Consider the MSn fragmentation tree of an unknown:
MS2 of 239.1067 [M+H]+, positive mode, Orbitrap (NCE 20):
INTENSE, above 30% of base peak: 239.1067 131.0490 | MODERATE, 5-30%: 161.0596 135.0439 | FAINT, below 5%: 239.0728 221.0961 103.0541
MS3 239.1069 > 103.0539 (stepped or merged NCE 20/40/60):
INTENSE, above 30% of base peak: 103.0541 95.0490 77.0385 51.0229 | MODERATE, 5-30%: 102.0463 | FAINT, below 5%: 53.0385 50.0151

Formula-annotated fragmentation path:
C16H15O2+ -(C8H8O2)-> C8H7+
FORMULA: C16H14O2
SMILES: c1ccc(C=CC(=O)c2ccc(OC)cc2)cc1
NAME: 4'-Methoxychalcone
